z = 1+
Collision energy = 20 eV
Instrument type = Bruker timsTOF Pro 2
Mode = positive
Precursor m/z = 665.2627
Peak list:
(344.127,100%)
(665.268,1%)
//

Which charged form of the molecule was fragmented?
[2M+Na]+
Which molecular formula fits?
C20H19NO3
Can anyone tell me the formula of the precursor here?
C40H38N2NaO6+
Main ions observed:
344.127 C20H19NNaO3+
